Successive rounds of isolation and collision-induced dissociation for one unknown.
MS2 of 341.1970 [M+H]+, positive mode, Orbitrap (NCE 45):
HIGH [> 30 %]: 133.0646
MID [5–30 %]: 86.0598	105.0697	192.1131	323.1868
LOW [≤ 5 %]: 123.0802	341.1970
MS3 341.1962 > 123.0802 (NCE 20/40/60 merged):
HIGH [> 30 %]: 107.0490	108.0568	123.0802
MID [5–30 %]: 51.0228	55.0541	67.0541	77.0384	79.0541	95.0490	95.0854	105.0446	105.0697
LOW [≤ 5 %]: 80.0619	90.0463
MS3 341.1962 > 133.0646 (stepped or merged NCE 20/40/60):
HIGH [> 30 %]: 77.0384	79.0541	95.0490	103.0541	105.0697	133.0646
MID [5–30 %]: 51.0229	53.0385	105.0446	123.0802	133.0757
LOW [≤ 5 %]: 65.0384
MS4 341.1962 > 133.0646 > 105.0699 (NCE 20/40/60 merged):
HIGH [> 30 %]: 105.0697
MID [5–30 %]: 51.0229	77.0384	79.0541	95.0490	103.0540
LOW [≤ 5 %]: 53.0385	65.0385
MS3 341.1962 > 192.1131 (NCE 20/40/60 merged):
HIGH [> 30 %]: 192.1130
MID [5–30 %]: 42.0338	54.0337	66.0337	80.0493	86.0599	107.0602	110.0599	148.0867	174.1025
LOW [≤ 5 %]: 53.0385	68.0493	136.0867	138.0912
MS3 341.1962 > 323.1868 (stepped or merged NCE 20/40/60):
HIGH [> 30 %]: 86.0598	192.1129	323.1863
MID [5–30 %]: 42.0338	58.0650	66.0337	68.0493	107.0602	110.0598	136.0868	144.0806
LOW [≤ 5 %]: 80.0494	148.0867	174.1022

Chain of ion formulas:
C19H25N4O2+ -(C10H16N4O)-> C9H9O+ -(CO)-> C8H9+
C19H25N4O2+ -(C9H11NO)-> C10H14N3O+
C19H25N4O2+ -(H2O)-> C19H23N4O+
{"formula": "C19H24N4O2", "smiles": "Cc1ccc(C)c(C(=O)NCc2nc(C)cc(N3CCOCC3)n2)c1"}
